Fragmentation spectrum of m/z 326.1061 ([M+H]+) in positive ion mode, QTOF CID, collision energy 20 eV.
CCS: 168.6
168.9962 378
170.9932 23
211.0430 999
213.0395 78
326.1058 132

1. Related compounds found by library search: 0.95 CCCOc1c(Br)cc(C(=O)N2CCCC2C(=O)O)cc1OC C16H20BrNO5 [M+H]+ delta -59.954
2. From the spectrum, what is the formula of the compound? C15H19NO5S
3. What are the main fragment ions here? 211.0430 C10H11O3S+, 168.9962 C7H5O3S+
4. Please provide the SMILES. N1(C(=O)c2ccccc2S(=O)(=O)CCC)CCC(C(=O)O)C1
